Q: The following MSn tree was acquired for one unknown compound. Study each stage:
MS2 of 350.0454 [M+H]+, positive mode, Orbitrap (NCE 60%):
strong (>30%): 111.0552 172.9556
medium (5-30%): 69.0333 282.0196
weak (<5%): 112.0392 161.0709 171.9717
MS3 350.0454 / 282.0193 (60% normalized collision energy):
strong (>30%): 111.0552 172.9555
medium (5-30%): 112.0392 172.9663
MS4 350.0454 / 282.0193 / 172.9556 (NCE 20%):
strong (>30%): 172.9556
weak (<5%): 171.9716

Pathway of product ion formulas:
C16H14Cl2N3O2+, minus C4H4O gives C12H10Cl2N3O+, minus C5H7N3 gives C7H3Cl2O+
Identify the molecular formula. C16H13Cl2N3O2
State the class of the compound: Benzene and substituted derivatives / Benzoic acids and derivatives
Annotated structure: O=C(Nc1ccnc(NC(=O)C2CC2)c1)c1c(Cl)cccc1Cl
